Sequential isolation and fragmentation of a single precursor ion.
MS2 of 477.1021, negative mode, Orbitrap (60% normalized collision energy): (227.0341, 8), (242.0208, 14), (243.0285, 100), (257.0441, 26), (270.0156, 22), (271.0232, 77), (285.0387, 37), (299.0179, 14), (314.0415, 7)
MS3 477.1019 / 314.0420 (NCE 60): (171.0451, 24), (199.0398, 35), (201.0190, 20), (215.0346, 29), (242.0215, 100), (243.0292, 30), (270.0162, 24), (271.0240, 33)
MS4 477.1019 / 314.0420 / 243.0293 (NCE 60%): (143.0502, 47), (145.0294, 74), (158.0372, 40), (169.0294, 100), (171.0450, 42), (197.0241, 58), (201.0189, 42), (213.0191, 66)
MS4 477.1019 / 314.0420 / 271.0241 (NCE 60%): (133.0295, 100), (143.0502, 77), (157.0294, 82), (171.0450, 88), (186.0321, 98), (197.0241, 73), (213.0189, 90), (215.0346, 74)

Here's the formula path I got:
C22H21O12-, minus C6H11O5 gives C16H10O7-, minus C2H3O gives C14H7O6-
How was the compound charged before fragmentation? [M-H]-. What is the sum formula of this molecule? C22H22O12. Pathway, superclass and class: Shikimates and Phenylpropanoids > Flavonoids. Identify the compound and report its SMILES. COc1cc(-c2oc3cc(O)cc(O)c3c(=O)c2OC2OC(CO)C(O)C(O)C2O)ccc1O. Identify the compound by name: Isorhamnetin 3-galactoside. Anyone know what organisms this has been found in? Ginkgo biloba, Brassica rapa and others.
